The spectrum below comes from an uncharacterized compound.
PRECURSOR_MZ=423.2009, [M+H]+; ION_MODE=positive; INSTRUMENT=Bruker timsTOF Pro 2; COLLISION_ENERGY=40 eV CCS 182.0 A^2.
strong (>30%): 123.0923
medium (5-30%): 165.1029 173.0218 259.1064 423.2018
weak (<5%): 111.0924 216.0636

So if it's [M+H]+, the molecule itself is 423.2009 - 1.0073 = 422.1936 Da.
Of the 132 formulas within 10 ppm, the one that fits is C21H25F3N4O2 (+1.6 ppm, RDBE 10).
With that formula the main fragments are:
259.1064 C12H14F3N2O+, loss of C9H12N2O
216.0636 C10H9F3NO+, loss of C11H17N3O
173.0218 C8H4F3O+, loss of C13H22N4O
Cleaved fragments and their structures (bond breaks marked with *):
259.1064 *N1CCN(C(=O)c2cccc(C(F)(F)F)c2)CC1
173.0218 *C(=O)c1cccc(C(F)(F)F)c1
It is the C21H25F3N4O2 compound drawn as Cc1nn(C)c(C)c1CCC(=O)N1CCN(C(=O)c2cccc(C(F)(F)F)c2)CC1.
